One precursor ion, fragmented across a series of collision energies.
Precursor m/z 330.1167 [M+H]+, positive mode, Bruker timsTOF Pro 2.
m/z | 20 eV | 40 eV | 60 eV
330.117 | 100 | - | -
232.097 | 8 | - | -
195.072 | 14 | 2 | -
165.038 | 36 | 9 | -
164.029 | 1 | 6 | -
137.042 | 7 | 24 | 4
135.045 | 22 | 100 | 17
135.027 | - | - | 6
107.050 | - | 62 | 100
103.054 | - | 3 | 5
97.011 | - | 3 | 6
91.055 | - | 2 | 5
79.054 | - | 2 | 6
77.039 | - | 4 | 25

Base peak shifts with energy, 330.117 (C18H20NO3S+) first, then 107.050 (C7H7O+) at the top of the ramp.
Can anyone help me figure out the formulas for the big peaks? 195.072 C10H13NOS+; 165.038 C9H9OS+; 137.042 C8H9S+; 135.045 C8H7O2+; 107.050 C7H7O+; 77.039 C6H5+. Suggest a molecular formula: C18H19NO3S. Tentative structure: Cc1ccsc1C1CC1C(=O)N(C)Cc1ccc(C(=O)O)cc1. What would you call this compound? 4-({N-methyl-1-[2-(3-methylthiophen-2-yl)cyclopropyl]formamido}methyl)benzoic acid.
